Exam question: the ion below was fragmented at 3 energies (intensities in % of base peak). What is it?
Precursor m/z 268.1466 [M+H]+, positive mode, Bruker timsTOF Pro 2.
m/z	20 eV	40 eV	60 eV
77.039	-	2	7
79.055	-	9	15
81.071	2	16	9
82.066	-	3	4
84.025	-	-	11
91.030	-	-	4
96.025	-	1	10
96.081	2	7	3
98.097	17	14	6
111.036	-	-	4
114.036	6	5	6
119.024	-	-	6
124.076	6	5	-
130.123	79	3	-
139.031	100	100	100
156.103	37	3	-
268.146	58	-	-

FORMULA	C13H18FN3O2
SMILES	COCC1CCN(C(=O)Nc2ccncc2F)CC1
